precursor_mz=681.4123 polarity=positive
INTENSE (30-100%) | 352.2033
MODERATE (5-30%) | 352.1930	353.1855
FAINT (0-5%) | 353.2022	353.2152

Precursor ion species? [2M+Na]+. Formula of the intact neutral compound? C19H27N3O2. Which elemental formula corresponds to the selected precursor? C38H54N6NaO4+. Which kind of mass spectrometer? Bruker timsTOF Pro 2. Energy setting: 20 eV. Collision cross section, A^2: 265.9.
